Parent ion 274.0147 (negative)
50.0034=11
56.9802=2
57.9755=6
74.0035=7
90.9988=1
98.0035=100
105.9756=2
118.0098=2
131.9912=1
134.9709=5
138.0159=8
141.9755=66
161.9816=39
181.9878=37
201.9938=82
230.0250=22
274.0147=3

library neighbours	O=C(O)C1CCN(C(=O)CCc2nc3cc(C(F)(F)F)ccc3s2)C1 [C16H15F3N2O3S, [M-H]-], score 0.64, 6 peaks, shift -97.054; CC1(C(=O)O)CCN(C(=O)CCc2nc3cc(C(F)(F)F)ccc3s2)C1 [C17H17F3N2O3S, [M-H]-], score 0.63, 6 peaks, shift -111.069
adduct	[M-H]-
neutral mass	275.0228
formula	C11H8F3NO2S
neutral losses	CO2 (carbon dioxide) to 230.0250
rdbe	7
smiles	O=C(O)CCc1nc2cc(C(F)(F)F)ccc2s1
instrument	Orbitrap ID-X, MSn scans merged into one pseudo-MS2
collision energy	NCE 20/30/40/60 merged
